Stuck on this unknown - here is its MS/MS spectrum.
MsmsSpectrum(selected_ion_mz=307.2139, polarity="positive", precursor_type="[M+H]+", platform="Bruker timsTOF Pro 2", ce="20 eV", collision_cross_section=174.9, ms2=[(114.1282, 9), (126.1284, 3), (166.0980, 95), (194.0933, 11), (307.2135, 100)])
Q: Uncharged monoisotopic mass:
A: 306.2056
Q: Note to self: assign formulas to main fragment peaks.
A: 194.0933 C9H12N3O2+, 166.0980 C8H12N3O+, 114.1282 C7H16N+
Q: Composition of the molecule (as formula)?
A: C16H26N4O2
Q: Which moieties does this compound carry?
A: amide
Q: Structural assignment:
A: c12nn(CC(=O)N(CC(C)C)C3CC3)c(=O)n1CCCCC2
